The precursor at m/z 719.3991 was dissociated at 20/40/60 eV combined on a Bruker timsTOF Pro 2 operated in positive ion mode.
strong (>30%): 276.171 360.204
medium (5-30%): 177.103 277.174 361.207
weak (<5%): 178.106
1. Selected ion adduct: [2M+H]+
2. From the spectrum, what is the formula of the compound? C18H25N5O3
3. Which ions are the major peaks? 360.204 C18H26N5O3+; 276.171 C15H22N3O2+; 177.103 C10H13N2O+
4. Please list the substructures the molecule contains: amide, methoxy, pyrrolidine, pyrazole
5. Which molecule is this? 2-[(2R,4R)-1-(3-cyclohexyl-1H-pyrazole-5-carbonyl)-4-methoxypyrrolidin-2-yl]-5-methyl-1,3,4-oxadiazole
6. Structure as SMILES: COC1CC(c2nnc(C)o2)N(C(=O)c2cc(C3CCCCC3)n[nH]2)C1
